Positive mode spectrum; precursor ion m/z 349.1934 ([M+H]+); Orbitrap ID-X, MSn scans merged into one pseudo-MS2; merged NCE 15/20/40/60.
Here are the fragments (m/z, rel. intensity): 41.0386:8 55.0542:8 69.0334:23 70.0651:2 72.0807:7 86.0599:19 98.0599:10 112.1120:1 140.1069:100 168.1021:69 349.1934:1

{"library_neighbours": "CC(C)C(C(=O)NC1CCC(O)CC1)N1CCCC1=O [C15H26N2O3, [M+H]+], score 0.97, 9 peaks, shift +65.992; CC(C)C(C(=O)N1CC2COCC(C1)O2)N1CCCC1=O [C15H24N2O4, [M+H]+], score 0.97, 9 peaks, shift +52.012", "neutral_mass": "348.1849", "candidate_formulas": "C12H25FN8OS (+1.5 ppm), C11H24N8O5 (-2.4 ppm), C19H25FN2O3 (+3.5 ppm); 23 CHNOPSFCl formulas within 5 ppm", "formula": "C19H25FN2O3", "fragments": "168.1021 C9H14NO2+; 140.1069 C8H14NO+; 69.0334 C4H5O+", "diagnostic_ions": "72.0807 = valine immonium; 70.0651 = pyrrolinium (proline/pyrrolidine immonium)", "rdbe": "8", "smiles": "CC(C)C(C(=O)N1CCOC(c2cccc(F)c2)C1)N1CCCC1=O"}
